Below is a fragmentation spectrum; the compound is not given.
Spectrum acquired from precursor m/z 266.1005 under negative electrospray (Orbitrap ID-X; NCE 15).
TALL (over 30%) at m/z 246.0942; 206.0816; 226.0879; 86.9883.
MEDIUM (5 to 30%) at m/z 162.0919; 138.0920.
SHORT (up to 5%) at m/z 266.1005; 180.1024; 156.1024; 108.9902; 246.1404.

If [M-H]- is correct, the neutral compound is 266.1005 + 1.0073 = 267.1078 Da.
7 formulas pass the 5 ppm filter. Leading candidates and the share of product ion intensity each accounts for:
C7H15F2N7S 0.0 ppm, 53%
C9H21N3O2S2 +1.0 ppm, 3%
C11H16F3NO3 -1.7 ppm, 57%
C14H15F2NO2 +2.6 ppm, 20%
C8H17N3O7 +4.2 ppm, 3%
Note: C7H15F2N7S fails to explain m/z 180.1024, but C11H16F3NO3 accounts for it as C10H14NO2-.
best_formula=C11H16F3NO3 ppm_error=-1.7 rdbe=3
The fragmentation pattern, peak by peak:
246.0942 C11H14F2NO3-, loss of hydrogen fluoride (FH)
226.0879 C11H13FNO3-, loss of F2H2
206.0816 C11H12NO3-, loss of F3H3
162.0919 C10H12NO-, loss of CH3F3O2
138.0920 C8H12NO-, loss of C3H3F3O2
Solution: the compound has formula C11H16F3NO3 and SMILES O=C(O)CCC1CCCN(C(=O)CC(F)(F)F)C1.
